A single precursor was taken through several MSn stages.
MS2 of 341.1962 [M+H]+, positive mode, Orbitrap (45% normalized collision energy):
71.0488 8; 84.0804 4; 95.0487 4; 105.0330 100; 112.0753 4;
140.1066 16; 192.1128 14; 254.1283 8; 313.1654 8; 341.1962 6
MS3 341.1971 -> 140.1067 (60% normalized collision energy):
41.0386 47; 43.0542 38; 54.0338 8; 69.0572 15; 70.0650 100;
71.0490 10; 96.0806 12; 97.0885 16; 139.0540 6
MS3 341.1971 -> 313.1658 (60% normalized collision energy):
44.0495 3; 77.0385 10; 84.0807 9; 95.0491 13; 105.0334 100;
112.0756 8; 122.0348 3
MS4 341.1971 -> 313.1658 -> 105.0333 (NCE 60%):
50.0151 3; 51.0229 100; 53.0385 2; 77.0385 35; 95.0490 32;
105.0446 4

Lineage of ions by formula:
C19H25N4O2+ -(C11H11N3O)-> C8H14NO+
C19H25N4O2+ -(C2H4)-> C17H21N4O2+ -(C10H16N4O)-> C7H5O+
Formula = C19H24N4O2
Smiles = O=C(Nc1cn[nH]c1C1CCCN(C2CCOC2)C1)c1ccccc1
